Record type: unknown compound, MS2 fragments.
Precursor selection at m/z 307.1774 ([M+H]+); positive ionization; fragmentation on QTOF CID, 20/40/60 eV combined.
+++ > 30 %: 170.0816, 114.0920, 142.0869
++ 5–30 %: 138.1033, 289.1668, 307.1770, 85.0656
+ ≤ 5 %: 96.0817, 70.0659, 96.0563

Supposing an [M+H]+ ion, M works out to 307.1774 - 1.0073 = 306.1701 Da.
16 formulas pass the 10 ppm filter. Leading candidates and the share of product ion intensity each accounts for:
C12H23FN4O4 -0.7 ppm, 100%
C13H27N2O4P -2.4 ppm, 100%
C15H22N4O3 +3.0 ppm, 100%
C10H23ClN8O +5.8 ppm, 100%
C9H23N8O2P +6.4 ppm, 100%
Parsimony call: C15H22N4O3 (+3.0 ppm, RDBE 7) beats C12H23FN4O4, which covers the fragments equally but needs more heteroatom kinds.
Reading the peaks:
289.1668 C15H21N4O2+, loss of water (H2O)
170.0816 C8H12NO3+, loss of C7H11N3
142.0869 C7H12NO2+, loss of C8H11N3O
138.1033 C7H12N3+, loss of C8H11NO3
114.0920 C6H12NO+, loss of C9H11N3O2
85.0656 C5H9O+, loss of C10H14N4O2
Compound: 2-(3-hydroxy-2-oxoazepan-1-yl)-N-{4H,5H,6H,7H-pyrazolo[1,5-a]pyridin-2-yl}acetamide. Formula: C15H22N4O3. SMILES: n12nc(NC(=O)CN3CCCCC(O)C3=O)cc1CCCC2.
